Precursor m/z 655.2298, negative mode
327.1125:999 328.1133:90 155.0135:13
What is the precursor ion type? [2M-H]-. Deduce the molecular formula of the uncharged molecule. C15H21ClN2O4. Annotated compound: 2-({[(4-chloro-2-methoxy-5-methylphenyl)carbamoyl]methyl}(propan-2-yl)amino)acetic acid. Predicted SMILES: COc1cc(Cl)c(C)cc1NC(=O)CN(CC(=O)O)C(C)C. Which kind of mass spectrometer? Bruker timsTOF Pro 2. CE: 20 eV. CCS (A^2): 250.0.
